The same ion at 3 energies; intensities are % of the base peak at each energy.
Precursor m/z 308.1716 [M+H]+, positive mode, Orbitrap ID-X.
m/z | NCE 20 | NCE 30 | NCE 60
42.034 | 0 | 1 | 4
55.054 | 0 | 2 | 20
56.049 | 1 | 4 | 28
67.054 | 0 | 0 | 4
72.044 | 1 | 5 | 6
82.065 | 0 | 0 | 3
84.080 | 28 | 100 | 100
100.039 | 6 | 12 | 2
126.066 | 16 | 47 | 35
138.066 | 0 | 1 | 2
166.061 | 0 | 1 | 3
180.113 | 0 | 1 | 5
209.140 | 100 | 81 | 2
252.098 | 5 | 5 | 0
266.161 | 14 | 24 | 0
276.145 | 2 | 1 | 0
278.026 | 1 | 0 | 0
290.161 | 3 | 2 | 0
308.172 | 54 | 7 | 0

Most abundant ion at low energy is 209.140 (C10H17N4O+); at high energy it is 84.080 (C5H10N+).
fragments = 266.161 C12H20N5O2+; 209.140 C10H17N4O+; 126.066 C5H8N3O+; 100.039 C4H6NO2+; 84.080 C5H10N+; 56.049 C3H6N+; 55.054 C4H7+
formula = C14H21N5O3
smiles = COc1nccnc1NC1CCN(C(=O)CNC(C)=O)CC1
name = N-(2-{4-[(3-METHOXYPYRAZIN-2-YL)AMINO]PIPERIDIN-1-YL}-2-OXOETHYL)ACETAMIDE
